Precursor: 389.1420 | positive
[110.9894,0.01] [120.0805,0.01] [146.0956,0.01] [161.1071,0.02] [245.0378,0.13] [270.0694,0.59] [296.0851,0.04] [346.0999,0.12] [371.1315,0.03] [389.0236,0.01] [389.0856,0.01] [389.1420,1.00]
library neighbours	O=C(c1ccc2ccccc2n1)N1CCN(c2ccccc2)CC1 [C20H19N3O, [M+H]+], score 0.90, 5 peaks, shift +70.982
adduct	[M+H]+
neutral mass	388.1358
formula	C22H20N4OS
fragments	346.0999 C20H16N3OS+; 296.0851 C16H14N3OS+; 270.0694 C14H12N3OS+
groups	amide; aniline nitrogen; benzene ring; indole; piperazine; thiazole
smiles	c1cccc2[nH]c(-c3nc(C(=O)N4CCN(c5ccccc5)CC4)cs3)cc12
instrument	Orbitrap ID-X
collision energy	20% (normalized)
